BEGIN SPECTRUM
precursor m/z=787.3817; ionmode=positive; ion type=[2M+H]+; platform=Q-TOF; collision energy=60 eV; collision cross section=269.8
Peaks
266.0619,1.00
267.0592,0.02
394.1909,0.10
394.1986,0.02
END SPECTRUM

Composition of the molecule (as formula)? C23H24FN3O2. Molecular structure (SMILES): CC(N)C1CCCN(C(=O)c2ccccc2-c2ncc(-c3ccccc3F)o2)C1.
